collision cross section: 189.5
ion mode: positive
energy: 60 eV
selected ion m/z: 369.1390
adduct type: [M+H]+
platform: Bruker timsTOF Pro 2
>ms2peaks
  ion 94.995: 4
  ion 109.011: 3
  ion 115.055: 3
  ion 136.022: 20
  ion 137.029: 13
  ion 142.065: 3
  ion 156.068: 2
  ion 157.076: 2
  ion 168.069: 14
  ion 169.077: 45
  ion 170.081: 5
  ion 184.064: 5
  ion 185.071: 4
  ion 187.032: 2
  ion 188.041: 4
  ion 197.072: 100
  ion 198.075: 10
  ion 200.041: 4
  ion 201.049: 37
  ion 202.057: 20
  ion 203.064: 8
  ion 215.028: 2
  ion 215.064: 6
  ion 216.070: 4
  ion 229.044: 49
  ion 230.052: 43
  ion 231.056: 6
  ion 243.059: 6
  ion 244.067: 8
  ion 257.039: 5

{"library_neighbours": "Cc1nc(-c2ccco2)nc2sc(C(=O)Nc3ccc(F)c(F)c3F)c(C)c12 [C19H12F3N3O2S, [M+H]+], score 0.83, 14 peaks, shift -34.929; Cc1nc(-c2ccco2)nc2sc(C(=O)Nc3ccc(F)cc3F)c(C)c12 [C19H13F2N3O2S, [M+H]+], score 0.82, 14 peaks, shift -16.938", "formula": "C19H20N4O2S", "fragments": "257.039 C13H9N2O2S+; 230.052 C12H10N2OS+; 229.044 C12H9N2OS+; 215.064 C12H11N2S+; 202.057 C11H10N2S+; 201.049 C11H9N2S+; 200.041 C11H8N2S+; 188.041 C10H8N2S+", "smiles": "CCN(CC(C)C#N)C(=O)c1sc2nc(-c3ccco3)nc(C)c2c1C", "name": "N-(2-cyano-2-methylethyl)-N-ethyl-2-(furan-2-yl)-4,5-dimethylthieno[2,3-d]pyrimidine-6-carboxamide"}
